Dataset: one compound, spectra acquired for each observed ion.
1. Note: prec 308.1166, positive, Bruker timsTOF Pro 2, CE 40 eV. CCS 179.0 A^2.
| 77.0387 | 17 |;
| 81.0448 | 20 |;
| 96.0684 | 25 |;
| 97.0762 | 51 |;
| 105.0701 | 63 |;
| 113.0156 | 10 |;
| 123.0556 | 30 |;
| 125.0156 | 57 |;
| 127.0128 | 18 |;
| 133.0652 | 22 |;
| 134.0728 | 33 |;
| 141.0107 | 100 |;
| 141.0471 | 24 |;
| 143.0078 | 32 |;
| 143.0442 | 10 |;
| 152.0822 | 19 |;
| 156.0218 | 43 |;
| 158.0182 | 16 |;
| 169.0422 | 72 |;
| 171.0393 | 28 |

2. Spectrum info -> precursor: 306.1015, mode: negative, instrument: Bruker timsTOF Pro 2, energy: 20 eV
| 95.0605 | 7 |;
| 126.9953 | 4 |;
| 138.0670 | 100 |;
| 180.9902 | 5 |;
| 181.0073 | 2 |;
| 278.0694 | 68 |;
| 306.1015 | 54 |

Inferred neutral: 307.1093 from 308.1166 as [M+H]+, 307.1088 from 306.1015 as [M-H]-
1. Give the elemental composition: C15H18ClN3O2
2. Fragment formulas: from the [M+H]+ precursor, 169.0422 C9H10ClO+; 141.0107 C7H6ClO+; 125.0156 C7H6Cl+; 105.0701 C8H9+; 97.0762 C5H9N2+
3. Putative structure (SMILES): Clc1ccc(CNC(=O)c2cc(C)nn2C)c(OCC)c1
